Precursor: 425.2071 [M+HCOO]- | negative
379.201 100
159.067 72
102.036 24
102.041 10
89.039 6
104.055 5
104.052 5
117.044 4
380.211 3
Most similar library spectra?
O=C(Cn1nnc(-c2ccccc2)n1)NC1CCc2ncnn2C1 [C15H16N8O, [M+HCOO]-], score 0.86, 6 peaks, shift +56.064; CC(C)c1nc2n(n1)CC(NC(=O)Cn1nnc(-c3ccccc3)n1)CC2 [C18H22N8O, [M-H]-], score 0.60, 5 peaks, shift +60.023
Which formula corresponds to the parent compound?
C19H24N8O
Major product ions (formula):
379.201 C19H23N8O-
Loss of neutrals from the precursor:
CH2O2 (formic acid from the adduct) to 379.201
Structural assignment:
Cc1cc(N2CCCC(NC(=O)Cn3nnc(-c4ccccc4)n3)C2)n(C)n1
MS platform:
Bruker timsTOF Pro 2
Energy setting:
stepped 20/40/60 eV
Collision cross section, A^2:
213.6
